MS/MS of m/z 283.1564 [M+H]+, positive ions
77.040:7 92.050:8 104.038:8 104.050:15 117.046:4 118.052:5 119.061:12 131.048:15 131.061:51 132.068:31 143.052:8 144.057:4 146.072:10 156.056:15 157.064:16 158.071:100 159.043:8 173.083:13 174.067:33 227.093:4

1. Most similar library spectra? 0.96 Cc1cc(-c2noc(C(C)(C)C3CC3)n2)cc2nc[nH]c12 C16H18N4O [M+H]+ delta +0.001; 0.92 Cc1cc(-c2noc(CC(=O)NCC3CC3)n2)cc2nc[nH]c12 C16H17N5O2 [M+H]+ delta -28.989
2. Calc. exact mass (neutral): 282.1481
3. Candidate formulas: C8H20ClFN8 (+2.7 ppm), C16H18N4O (+3.8 ppm), C14H28Cl2O (-9.2 ppm), C13H24F2O2S (+9.3 ppm); 20 CHNOPSFCl formulas within 10 ppm
4. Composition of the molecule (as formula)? C16H18N4O
5. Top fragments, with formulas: 173.083 C9H9N4+; 132.068 C8H8N2+; 131.061 C8H7N2+; 119.061 C7H7N2+; 104.038 C6H4N2+
6. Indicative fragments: 77.040 = phenyl
7. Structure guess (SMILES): Cc1cc(-c2noc(CCCC3CC3)n2)cc2nc[nH]c12
8. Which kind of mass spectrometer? Bruker timsTOF Pro 2
9. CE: 60 eV
